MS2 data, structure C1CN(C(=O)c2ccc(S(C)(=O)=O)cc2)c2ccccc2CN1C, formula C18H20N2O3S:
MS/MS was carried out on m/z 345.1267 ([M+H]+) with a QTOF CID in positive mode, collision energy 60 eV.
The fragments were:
mz,intensity,formula
65.038,101,
77.038,89,C6H5+
91.054,111,C7H7+
92.026,135,
93.034,492,
104.026,159,C7H4O+
105.033,44,C7H5O+
105.070,95,C8H9+
117.057,593,C8H7N+
120.021,78,
121.029,999,
130.065,129,C9H8N+
132.079,405,C9H10N+
147.092,87,C9H11N2+
161.084,268,C10H11NO+
183.013,165,C8H7O3S+
